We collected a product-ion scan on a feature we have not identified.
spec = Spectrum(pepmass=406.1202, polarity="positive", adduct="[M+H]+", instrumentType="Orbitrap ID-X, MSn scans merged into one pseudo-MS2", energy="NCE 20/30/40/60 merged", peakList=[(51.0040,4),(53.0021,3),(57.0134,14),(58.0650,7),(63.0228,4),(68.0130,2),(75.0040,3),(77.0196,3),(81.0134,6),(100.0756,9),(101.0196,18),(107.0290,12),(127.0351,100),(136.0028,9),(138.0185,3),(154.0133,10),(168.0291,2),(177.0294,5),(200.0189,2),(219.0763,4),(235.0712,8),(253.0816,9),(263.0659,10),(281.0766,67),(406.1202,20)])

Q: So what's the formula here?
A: C19H17F2N3O5
Q: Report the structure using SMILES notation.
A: c1cc(CNC(=O)c2cn3c(c(O)c2=O)C(=O)N2C(C)COC2C3)c(F)cc1F
Q: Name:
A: Cabotegravir
